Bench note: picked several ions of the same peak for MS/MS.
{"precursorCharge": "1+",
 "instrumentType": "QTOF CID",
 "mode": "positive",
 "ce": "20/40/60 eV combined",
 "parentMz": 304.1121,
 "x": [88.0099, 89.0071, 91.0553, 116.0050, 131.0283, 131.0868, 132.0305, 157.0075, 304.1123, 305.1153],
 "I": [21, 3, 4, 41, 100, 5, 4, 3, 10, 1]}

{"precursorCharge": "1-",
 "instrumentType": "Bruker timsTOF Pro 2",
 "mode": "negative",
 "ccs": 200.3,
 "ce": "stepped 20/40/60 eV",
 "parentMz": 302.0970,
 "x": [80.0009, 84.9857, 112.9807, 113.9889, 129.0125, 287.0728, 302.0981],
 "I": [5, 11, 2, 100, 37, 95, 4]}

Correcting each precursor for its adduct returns 303.1048 from 304.1121 as [M+H]+, 303.1043 from 302.0970 as [M-H]-.
Q: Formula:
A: C15H17N3O2S
Q: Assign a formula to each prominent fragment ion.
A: from the [M-H]- precursor, 287.0728 C14H13N3O2S-, 129.0125 C4H5N2OS-, 113.9889 C3H2N2OS-, 84.9857 C2HN2S-
Q: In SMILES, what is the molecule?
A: COc1cnc(NC(=O)NC2CCc3ccccc3C2)s1
